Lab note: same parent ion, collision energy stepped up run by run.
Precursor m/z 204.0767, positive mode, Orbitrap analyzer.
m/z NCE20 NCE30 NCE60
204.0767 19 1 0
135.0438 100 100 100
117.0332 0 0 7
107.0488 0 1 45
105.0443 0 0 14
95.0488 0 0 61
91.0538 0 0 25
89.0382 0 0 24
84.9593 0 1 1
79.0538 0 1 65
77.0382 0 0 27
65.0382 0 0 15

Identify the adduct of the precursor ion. [M+H]+
Formula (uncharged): C10H9N3O2
Enter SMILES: O=C(O)c1cccc(Cn2cncn2)c1
